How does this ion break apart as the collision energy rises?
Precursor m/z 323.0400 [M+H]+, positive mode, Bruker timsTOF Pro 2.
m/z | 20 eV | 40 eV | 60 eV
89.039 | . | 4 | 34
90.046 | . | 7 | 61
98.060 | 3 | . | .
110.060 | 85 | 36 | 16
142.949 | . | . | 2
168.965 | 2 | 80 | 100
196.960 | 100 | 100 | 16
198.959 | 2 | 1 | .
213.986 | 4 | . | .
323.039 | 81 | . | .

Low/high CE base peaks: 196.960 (C8H6BrO+) / 168.965 (C7H6Br+).
1. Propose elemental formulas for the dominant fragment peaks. 196.960 C8H6BrO+, 168.965 C7H6Br+, 110.060 C6H8NO+, 90.046 C7H6+, 89.039 C7H5+
2. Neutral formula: C14H15BrN2O2
3. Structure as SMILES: C(NC(=O)c1cc(C)cc(Br)c1)c1nc(C)c(C)o1
